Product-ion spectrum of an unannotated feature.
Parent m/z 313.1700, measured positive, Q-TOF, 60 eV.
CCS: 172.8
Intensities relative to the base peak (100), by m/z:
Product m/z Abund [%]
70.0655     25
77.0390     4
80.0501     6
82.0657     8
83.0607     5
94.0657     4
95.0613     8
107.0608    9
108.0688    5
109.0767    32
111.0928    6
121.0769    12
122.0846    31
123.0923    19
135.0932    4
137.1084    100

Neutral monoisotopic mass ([M+H]+): 313.1700 - 1.0073 = 312.1627 Da
Considering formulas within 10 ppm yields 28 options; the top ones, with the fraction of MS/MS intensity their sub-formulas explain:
C22H20N2 +0.2 ppm, 100%
C12H18F2N8 +1.5 ppm, 100%
C14H24N4O2S +2.3 ppm, 100%
C11H20N8O3 -10.0 ppm, 100%
The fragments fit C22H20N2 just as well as C14H24N4O2S, but the true formula is C14H24N4O2S (+2.3 ppm, RDBE 5).
Reading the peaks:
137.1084 C8H13N2+, loss of C6H12N2O2S
123.0923 C7H11N2+, loss of C7H14N2O2S
122.0846 C7H10N2+, loss of C7H15N2O2S
121.0769 C7H9N2+, loss of C7H16N2O2S
109.0767 C6H9N2+, loss of C8H16N2O2S
Fragmentation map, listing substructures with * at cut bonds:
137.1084 *c1c(CC)nn(C)c1CC
109.0767 *NC(C#N)C(C)(C)C
Final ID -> C(C)(C)(C)C(C#N)NS(=O)(=O)c1c(CC)nn(C)c1CC | C14H24N4O2S
